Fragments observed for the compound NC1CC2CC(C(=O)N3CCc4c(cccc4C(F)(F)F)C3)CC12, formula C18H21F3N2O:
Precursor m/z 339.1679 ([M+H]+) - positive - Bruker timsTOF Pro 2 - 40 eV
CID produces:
# tall (>30%)
228.0640 [C11H9F3NO+] / 208.0578 [C11H8F2NO+] / 185.0581 [C10H8F3+] / 165.0511 [C10H7F2+]
# medium (5-30%)
322.1404 [C18H19F3NO+] / 160.0559 [C10H7FN+] / 93.0709 / 77.0400
# short (<5%)
202.0844 [C10H11F3N+] / 200.0655 / 182.0787 / 180.0599 / 161.0643 / 121.0659 [C8H9O+] / 95.0862 [C7H11+]
Collision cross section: 177.2
